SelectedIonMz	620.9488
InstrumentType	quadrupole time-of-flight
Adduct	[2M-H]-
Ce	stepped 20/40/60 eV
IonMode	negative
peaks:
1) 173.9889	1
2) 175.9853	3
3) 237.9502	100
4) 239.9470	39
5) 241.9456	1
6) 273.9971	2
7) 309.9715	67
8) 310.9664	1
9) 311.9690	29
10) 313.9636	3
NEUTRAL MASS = 310.9786
PRECURSOR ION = C20H21Cl4N2O8S2-
FORMULA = C10H11Cl2NO4S
SMILES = CN(CCC(=O)O)S(=O)(=O)c1cc(Cl)ccc1Cl
